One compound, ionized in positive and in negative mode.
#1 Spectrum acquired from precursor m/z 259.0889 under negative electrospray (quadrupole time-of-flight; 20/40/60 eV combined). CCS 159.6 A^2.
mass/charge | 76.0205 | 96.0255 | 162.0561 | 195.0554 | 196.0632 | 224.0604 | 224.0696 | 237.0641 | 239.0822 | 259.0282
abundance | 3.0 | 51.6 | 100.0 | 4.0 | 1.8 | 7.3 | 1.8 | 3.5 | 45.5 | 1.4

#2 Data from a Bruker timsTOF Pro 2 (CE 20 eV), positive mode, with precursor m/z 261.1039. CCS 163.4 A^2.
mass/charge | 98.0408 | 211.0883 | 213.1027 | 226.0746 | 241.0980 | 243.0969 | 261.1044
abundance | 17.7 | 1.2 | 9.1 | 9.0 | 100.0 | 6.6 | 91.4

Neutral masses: 260.0962 from 259.0889 as [M-H]-, 260.0966 from 261.1039 as [M+H]+.
formula	C14H13FN2O2
fragments	from the [M-H]- precursor, 239.0822 C14H11N2O2-, 224.0604 C13H8N2O2-, 195.0554 C12H7N2O-, 162.0561 C9H8NO2-, 96.0255 C5H3FN-
smiles	Cc1ccc(NC(=O)c2ccncc2F)c(C)c1O
